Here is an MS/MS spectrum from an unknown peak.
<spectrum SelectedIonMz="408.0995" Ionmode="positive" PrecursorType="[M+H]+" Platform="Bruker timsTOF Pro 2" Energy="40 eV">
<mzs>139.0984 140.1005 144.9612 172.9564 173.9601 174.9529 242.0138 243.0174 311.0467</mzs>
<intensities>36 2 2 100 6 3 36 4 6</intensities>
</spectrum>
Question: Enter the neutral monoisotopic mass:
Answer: 407.0916
Question: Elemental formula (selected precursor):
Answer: C18H20Cl2N5O2+
Question: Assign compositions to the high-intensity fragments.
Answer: 242.0138 C11H10Cl2NO+; 172.9564 C7H3Cl2O+; 139.0984 C6H11N4+
Question: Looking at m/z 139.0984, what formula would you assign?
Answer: C6H11N4+
Question: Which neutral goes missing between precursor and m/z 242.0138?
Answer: C7H10N4O
Question: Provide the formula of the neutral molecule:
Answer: C18H19Cl2N5O2
Question: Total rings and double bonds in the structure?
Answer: 11
Question: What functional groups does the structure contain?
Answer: amide; benzene ring; pyrrolidine; aryl chloride
Question: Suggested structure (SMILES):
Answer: O=C(Nc1nnc2n1CCCC2)C1CCCN1C(=O)c1cc(Cl)cc(Cl)c1
Question: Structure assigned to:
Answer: 1-(3,5-dichlorobenzoyl)-N-{5H,6H,7H,8H-[1,2,4]triazolo[4,3-a]pyridin-3-yl}pyrrolidine-2-carboxamide
